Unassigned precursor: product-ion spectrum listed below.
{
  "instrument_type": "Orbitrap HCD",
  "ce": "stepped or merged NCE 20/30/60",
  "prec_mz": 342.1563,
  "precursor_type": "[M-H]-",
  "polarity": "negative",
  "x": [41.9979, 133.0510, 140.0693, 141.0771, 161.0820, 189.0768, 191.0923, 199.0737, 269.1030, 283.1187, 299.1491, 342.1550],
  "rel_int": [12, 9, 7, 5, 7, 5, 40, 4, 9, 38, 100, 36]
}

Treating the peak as [M-H]- leaves a neutral of 342.1563 + 1.0073 = 343.1636 Da.
21 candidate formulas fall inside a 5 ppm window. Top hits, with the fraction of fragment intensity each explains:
C12H22ClN9O 0.0 ppm, 100%
C11H22N9O2P +0.5 ppm, 100%
C17H29NO2S2 -1.2 ppm, 86%
C17H21N5O3 -2.5 ppm, 100%
Rather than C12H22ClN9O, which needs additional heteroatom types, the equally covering C17H21N5O3 is selected (-2.5 ppm, RDBE 10).
Reading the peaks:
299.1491 C16H19N4O2-, loss of isocyanic acid (CHNO)
283.1187 C15H15N4O2-, loss of C2H5NO
191.0923 C9H11N4O-, loss of C8H9NO2
133.0510 C6H5N4-, loss of C11H15NO3
41.9979 CNO-, loss of C16H20N4O2; cyanate
Structure: COc1ccc(C2C(C(N)=O)=C(C)Nc3nc(CCCO)nn32)cc1 (C17H21N5O3).
